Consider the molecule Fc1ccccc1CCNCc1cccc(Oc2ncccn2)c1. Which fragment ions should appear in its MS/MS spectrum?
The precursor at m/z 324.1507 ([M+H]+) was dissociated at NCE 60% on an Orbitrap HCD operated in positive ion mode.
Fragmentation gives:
56.013 = 9
89.039 = 26 C7H5+
91.054 = 54 C7H7+
115.054 = 15 C9H7+
116.050 = 45 C8H6N+
130.065 = 49 C9H8N+
142.065 = 21
143.073 = 12
156.068 = 12 C10H8N2+
157.076 = 30 C10H9N2+
184.063 = 52 C11H8N2O+
185.071 = 100 C11H9N2O+
